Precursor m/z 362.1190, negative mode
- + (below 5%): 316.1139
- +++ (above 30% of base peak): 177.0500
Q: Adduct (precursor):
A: [M+HCOO]-
Q: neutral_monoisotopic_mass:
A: 317.1198
Q: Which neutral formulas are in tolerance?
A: C11H22F3N3S2 (+0.2 ppm), C15H24ClNO2S (-2.6 ppm), C16H19N3O2S (+3.2 ppm), C10H22Cl2FN5O (+7.1 ppm); 49 CHNOPSFCl formulas within 10 ppm
Q: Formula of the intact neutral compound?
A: C16H19N3O2S
Q: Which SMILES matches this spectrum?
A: Cc1ccc2sc(N3CC4(CC(O)CNC4=O)C3)nc2c1C
Q: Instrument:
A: Bruker timsTOF Pro 2
Q: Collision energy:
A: 40 eV
Q: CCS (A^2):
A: 194.9
